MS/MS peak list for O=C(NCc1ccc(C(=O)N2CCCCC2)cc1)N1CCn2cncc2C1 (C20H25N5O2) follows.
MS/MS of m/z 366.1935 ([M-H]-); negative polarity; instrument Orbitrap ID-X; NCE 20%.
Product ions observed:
286.156/100 (C16H20N3O2-);
44.998/63;
122.072/52 (C6H8N3-);
243.114/46 (C14H15N2O2-);
320.177/31;
366.193/15 (C20H24N5O2-);
144.082/3 (C10H10N-)
